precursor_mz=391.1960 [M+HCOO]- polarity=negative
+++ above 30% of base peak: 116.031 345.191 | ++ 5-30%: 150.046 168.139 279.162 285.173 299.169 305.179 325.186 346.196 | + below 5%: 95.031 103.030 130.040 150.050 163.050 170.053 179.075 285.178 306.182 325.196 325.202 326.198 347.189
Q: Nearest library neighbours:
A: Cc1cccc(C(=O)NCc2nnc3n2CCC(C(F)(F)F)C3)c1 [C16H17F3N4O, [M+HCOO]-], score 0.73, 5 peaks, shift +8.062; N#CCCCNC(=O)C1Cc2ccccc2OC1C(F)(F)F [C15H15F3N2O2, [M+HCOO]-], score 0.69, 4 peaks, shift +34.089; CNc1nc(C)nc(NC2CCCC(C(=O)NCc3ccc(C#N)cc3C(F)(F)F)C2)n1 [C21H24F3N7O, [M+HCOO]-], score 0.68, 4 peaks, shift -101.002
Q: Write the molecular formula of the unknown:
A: C16H25F3N4O
Q: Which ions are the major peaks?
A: 345.191 C16H24F3N4O-; 299.169 C14H21F2N4O-; 285.173 C16H21N4O-; 279.162 C14H20FN4O-; 150.046 C7H5FN3-
Q: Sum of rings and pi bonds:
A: 5
Q: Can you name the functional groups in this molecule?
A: amide, trifluoromethyl
Q: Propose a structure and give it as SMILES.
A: C1CC(C(F)(F)F)Cc2nnc(CNC(=O)C(CCC)CCC)n21
Q: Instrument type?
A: Bruker timsTOF Pro 2
Q: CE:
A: 40 eV
Q: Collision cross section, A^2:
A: 188.8
